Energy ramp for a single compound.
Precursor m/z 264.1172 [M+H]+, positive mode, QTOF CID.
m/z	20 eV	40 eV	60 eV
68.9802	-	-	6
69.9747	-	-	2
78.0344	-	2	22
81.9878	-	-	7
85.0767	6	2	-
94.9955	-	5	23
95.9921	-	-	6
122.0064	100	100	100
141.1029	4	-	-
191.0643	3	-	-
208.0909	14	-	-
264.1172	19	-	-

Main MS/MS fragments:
208.0909 C10H14N3S+, 122.0064 C6H4NS+, 94.9955 C5H3S+, 78.0344 C5H4N+
Formula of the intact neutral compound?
C13H17N3OS
Structure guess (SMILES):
CCC(=O)N1CCC(NCc2cc(C#N)cs2)C1
